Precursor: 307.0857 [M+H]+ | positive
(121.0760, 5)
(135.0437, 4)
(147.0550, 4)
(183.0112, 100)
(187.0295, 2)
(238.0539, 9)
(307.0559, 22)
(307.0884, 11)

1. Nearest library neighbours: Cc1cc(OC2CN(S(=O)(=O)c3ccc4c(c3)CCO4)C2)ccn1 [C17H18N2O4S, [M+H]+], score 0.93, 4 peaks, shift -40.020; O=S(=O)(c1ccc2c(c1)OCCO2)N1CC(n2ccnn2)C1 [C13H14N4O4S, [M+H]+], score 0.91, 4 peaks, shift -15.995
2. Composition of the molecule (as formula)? C13H14N4O3S
3. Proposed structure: O=S(=O)(c1ccc2c(c1)CCO2)N1CC(n2nccn2)C1
4. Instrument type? Orbitrap ID-X
5. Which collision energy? NCE 20
